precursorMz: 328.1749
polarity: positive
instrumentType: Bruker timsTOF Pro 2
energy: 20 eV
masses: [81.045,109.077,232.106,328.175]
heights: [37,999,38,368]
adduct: [M+H]+
formula: C15H20F3N5
smiles: CCn1cc(CN2CCCC(c3ncc(C(F)(F)F)[nH]3)C2)cn1
